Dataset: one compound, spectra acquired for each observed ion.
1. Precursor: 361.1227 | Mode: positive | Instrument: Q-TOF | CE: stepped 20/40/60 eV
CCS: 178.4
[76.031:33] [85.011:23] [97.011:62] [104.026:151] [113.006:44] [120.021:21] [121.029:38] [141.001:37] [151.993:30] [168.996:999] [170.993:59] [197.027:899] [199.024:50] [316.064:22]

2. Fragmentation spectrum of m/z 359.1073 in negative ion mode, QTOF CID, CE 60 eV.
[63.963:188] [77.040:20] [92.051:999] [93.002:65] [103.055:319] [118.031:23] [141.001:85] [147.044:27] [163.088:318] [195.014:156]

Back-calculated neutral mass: 360.1154 from 361.1227 as [M+H]+; 360.1146 from 359.1073 as [M-H]-.
FORMULA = C18H20N2O4S
FRAGMENTS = from the [M-H]- precursor, 163.088 C9H11N2O-; 141.001 C6H5O2S-; 93.002 C2H5O2S-; 92.051 C6H6N-; 63.963 O2S-
SMILES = CCNC(=O)c1cccc(NC(=O)c2ccccc2S(=O)(=O)CC)c1
